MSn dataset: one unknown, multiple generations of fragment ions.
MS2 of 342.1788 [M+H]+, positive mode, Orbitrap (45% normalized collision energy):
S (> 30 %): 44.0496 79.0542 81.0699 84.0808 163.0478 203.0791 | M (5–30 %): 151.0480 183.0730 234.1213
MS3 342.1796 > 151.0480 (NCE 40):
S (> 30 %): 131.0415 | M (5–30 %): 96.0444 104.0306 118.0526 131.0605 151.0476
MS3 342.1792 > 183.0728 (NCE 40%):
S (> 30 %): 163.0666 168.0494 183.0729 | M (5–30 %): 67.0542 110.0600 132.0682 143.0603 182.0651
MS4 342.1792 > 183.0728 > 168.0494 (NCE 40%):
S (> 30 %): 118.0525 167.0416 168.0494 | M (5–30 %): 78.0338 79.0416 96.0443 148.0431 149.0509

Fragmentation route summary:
C17H23F3N3O+ -(C12H17NO)-> C5H6F3N2+
C17H23F3N3O+ -(C8H14FNO)-> C9H9F2N2+ -(CH3)-> C8H6F2N2+
1. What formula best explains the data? C17H22F3N3O
2. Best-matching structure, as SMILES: C#CCCCCC(=O)N(C)CC1CCc2nc(C(F)(F)F)cn2C1
